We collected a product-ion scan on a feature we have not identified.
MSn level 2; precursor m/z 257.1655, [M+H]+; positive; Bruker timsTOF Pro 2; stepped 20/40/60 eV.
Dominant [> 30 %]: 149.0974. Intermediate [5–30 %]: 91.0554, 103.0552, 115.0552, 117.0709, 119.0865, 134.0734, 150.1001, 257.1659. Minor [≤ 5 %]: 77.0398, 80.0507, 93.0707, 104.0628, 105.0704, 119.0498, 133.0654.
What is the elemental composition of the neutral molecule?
C16H20N2O
Translate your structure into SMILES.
COc1ccc(C)cc1CCNCc1ccncc1
